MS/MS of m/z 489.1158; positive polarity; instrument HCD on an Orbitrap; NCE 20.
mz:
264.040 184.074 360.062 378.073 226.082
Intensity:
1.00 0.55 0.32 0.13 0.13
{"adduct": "[M]+", "formula": "C14H27N4O11P2+", "precursor_ion": "C14H27N4O11P2+", "name": "CDP-choline", "smiles": "C[N+](C)(C)CCOP(=O)(O)OP(=O)(O)OCC1OC(n2ccc(N)nc2=O)C(O)C1O", "reported_from": "Homo sapiens, Caenorhabditis elegans"}
